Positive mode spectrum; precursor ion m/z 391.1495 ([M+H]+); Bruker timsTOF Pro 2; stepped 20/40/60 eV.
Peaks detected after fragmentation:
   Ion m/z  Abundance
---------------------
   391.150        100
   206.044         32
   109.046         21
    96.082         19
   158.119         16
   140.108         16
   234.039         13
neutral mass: 390.1413
formula: C20H23FN2O3S
groups: carboxylic acid; amide; benzene ring; piperidine; thiazole; aryl fluoride
smiles: O=C(O)CCC1CCCN(C(=O)Cc2csc(Cc3ccc(F)cc3)n2)C1
